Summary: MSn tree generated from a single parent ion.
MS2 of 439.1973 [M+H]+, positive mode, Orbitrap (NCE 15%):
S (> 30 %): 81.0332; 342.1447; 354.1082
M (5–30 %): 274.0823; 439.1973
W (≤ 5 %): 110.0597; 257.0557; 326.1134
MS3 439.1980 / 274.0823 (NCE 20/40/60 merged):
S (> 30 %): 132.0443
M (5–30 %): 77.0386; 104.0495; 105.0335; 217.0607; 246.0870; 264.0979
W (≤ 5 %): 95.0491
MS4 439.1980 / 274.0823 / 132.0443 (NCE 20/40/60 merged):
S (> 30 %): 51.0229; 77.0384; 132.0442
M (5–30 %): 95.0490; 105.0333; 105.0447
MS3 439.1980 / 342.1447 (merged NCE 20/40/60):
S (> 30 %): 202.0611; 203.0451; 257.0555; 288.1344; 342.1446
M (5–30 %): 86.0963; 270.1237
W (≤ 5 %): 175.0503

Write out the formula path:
C23H27N4O5+, minus C10H15NO gives C13H12N3O4+, minus C5H6N2O3 gives C8H6NO+
C23H27N4O5+, minus C5H7NO gives C18H20N3O4+
formula	C23H26N4O5
smiles	O=C(CCn1c(=O)c2ccccc2n(CC(=O)NC2CCCC2)c1=O)NCc1ccco1
